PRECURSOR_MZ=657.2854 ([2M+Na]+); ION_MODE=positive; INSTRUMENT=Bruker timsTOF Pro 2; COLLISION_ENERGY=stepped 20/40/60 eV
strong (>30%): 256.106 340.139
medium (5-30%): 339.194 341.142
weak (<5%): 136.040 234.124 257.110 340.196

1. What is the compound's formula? C15H19N5O3
2. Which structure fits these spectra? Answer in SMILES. C1C(c2nc(C)no2)N(C)CCN1C(=O)c1cccnc1OC
